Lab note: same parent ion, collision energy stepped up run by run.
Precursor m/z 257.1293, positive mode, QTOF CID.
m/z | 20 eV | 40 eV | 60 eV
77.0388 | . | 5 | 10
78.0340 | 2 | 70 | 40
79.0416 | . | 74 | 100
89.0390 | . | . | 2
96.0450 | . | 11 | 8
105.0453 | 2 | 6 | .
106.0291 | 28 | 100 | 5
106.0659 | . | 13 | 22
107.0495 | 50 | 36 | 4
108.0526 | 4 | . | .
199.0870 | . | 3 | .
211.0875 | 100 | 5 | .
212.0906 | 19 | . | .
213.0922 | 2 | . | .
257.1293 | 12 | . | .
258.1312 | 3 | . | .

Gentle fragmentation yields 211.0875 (C13H11N2O+) as the main ion, while stronger fragmentation makes 79.0416 (C5H5N+) the main ion.
{"adduct": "[M+H]+", "formula": "C15H16N2O2", "smiles": "CCOCc1ccc(NC(=O)c2ccncc2)cc1"}
